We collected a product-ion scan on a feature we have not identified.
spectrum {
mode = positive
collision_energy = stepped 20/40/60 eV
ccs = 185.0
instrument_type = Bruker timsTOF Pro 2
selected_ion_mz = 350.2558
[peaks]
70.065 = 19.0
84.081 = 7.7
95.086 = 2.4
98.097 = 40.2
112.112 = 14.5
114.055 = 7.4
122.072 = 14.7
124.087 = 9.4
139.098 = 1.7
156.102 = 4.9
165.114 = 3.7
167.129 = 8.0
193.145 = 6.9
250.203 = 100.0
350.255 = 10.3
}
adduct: [M+H]+
formula: C18H31N5O2
smiles: CC(CC1CCCN1C(=O)OC(C)(C)C)NC1CCCn2ncnc21
